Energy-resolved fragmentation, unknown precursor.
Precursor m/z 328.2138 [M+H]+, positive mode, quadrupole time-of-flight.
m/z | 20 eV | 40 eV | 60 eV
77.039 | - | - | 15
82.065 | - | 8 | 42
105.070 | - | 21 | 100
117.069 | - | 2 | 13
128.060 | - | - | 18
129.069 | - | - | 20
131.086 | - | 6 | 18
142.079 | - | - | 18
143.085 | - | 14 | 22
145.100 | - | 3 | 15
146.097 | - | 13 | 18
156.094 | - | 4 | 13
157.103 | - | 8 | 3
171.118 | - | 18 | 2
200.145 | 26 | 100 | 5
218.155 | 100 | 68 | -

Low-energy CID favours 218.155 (C14H20NO+), whereas high-energy CID favours 105.070 (C8H9+).
Fragments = 218.155 C14H20NO+; 200.145 C14H18N+; 171.118 C13H15+; 156.094 C12H12+; 146.097 C10H12N+; 145.100 C11H13+; 143.085 C11H11+; 142.079 C11H10+
Formula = C18H25N5O
Smiles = Cc1cccc(CC2(O)CCN(Cc3nnnn3C3CC3)CC2)c1
Name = 1-[(1-cyclopropyl-1H-1,2,3,4-tetrazol-5-yl)methyl]-4-[(3-methylphenyl)methyl]piperidin-4-ol
